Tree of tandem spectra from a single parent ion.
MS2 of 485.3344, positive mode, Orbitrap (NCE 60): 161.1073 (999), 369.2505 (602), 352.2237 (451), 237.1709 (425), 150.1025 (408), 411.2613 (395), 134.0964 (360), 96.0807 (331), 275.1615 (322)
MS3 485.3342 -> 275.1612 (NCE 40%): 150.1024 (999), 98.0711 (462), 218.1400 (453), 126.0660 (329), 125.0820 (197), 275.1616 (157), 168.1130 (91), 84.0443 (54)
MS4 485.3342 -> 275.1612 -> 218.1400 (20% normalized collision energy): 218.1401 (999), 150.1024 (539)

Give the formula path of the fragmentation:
C25H41N8O2+ -(C12H22N2O)-> C13H19N6O+ -(C2H3NO)-> C11H16N5+
1. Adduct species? [M+H]+
2. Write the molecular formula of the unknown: C25H40N8O2
3. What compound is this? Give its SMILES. CC(C)(C)c1cc2ncnc(NC3CCN(C4CCC(NC(C)(C)C)CC4NC(C)=O)C3=O)n2n1
